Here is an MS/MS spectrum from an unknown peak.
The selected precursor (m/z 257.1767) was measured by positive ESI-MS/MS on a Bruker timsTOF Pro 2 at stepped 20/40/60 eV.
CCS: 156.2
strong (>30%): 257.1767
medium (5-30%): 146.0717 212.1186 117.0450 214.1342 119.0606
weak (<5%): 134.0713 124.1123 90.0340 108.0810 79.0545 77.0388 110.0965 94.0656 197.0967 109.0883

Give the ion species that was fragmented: [M+H]+
Assigned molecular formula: C15H20N4
Report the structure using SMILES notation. C1C2CCN(C)CC2CN1c1nccc(C)c1C#N
